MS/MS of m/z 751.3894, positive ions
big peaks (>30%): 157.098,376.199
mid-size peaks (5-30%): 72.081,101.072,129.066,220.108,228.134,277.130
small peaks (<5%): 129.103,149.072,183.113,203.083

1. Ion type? [2M+H]+
2. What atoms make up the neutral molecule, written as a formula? C18H25N5O4
3. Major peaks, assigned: 277.130 C13H17N4O3+, 220.108 C11H14N3O2+, 183.113 C9H15N2O2+, 157.098 C7H13N2O2+, 129.103 C6H13N2O+, 129.066 C5H9N2O2+, 101.072 C4H9N2O+, 72.081 C4H10N+
4. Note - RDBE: 9
5. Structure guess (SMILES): COc1ccccc1-c1noc(C(C)NC(=O)CNC(=O)C(N)C(C)C)n1
6. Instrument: Bruker timsTOF Pro 2
7. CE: 20/40/60 eV combined
8. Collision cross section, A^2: 261.9
